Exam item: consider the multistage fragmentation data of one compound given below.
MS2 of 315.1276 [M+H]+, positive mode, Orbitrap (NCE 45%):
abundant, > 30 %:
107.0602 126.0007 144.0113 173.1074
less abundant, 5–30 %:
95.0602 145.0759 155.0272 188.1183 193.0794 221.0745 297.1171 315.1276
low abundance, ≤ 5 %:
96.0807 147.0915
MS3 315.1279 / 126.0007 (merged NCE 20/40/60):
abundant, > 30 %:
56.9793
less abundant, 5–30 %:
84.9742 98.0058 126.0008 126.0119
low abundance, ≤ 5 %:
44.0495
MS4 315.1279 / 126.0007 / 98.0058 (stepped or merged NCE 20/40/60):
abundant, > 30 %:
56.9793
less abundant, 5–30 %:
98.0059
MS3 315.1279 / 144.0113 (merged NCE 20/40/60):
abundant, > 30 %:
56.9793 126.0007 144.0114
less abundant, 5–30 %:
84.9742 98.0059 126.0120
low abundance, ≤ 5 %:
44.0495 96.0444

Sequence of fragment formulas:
C16H19N4OS+, minus C11H15N3 gives C5H4NOS+, minus CO gives C4H4NS+
{"formula": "C16H18N4OS", "smiles": "Cc1nc(C(=O)N2CCC3CN(c4ccccn4)CC32)cs1"}
